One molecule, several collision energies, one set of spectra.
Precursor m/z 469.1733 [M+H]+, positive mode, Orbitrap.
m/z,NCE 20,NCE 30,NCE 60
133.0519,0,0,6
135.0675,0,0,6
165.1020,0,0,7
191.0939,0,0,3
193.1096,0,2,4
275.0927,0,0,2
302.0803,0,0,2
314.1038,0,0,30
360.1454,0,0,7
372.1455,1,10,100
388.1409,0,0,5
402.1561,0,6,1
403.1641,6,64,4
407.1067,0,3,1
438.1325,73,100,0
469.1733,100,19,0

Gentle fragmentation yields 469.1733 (C23H26ClN6O3+) as the main ion, while stronger fragmentation makes 372.1455 (C21H18N5O2+) the main ion.
What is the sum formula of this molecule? C23H25ClN6O3. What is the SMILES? O(C)c1cc(N2CCOCC2)ccc1Nc1ncc(Cl)c(Nc2ccccc2C(=O)NC)n1.
